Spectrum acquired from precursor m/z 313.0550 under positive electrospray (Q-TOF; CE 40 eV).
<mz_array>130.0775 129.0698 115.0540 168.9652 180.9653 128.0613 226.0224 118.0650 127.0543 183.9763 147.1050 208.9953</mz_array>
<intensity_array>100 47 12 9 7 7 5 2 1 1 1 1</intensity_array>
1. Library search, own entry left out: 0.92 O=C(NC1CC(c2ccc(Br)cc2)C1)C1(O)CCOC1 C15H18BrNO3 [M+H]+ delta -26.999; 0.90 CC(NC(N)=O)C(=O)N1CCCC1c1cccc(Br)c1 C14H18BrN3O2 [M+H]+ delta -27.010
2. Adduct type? [M+H]+
3. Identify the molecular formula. C13H17BrN2O2
4. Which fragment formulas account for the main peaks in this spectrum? 180.9653 C8H6Br+, 168.9652 C7H6Br+, 130.0775 C10H10+, 129.0698 C10H9+, 115.0540 C9H7+
5. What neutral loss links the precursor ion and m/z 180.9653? C5H12N2O2
6. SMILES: NC(CO)C(=O)NCC1(c2ccccc2Br)CC1
7. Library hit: (2R)-2-amino-N-{[1-(2-bromophenyl)cyclopropyl]methyl}-3-hydroxypropanamide
